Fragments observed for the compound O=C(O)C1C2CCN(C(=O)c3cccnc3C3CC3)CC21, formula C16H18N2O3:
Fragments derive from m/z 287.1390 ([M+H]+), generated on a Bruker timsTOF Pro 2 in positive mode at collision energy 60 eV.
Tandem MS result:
strong (>30%): 91.055 117.058 118.066 146.061
medium (5-30%): 77.040 78.036 90.047 92.050 106.066 120.082 128.050 129.045 130.066 131.061 147.057 160.063
weak (<5%): 89.039 103.055 116.051
Collision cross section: 169.7
